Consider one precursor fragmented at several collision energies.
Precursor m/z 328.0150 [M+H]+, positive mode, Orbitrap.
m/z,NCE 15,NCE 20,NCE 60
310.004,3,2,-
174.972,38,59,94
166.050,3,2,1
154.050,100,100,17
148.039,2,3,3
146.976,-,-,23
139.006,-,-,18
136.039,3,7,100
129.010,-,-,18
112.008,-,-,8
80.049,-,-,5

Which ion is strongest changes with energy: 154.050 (C7H8NO3+) at the low end, 136.039 (C7H6NO2+) at the high end.
fragments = 174.972 C7H5Cl2O+, 154.050 C7H8NO3+, 146.976 C6H5Cl2+, 136.039 C7H6NO2+, 129.010 C6H6ClO+
formula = C14H11Cl2NO4
smiles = O=C(O)c1ccc(NCc2cc(Cl)cc(Cl)c2O)cc1O
